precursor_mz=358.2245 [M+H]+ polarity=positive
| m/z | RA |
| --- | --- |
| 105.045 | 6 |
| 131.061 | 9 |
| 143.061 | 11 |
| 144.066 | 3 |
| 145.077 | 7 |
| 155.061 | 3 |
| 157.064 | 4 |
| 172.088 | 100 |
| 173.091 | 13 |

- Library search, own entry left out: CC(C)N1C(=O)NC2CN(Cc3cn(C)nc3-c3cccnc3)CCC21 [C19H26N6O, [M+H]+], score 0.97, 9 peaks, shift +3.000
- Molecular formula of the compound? C19H27N5O2
- Determine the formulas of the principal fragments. 172.088 C10H10N3+; 145.077 C9H9N2+; 143.061 C9H7N2+; 131.061 C8H7N2+; 105.045 C6H5N2+
- Tentative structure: CN(C)C(=O)CC1(O)CCCN(Cc2cn(C)nc2-c2cccnc2)C1
- Which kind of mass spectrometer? Bruker timsTOF Pro 2
- Energy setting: 40 eV
- CCS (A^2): 183.1
